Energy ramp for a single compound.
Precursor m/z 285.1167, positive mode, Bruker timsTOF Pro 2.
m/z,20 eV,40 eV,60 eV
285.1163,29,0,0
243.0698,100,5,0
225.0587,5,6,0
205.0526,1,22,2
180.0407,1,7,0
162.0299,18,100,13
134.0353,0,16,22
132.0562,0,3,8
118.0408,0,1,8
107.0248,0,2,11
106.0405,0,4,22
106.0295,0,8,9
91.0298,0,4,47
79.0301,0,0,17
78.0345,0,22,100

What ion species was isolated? [M+H]+
MolecularFormula: C12H14F2N4O2
What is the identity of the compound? N-(2,2-difluoroethyl)-3-oxo-N-(propan-2-yl)-2H,3H-[1,2,4]triazolo[4,3-a]pyridine-8-carboxamide
Predicted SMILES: CC(C)N(CC(F)F)C(=O)c1cccn2c(=O)[nH]nc12
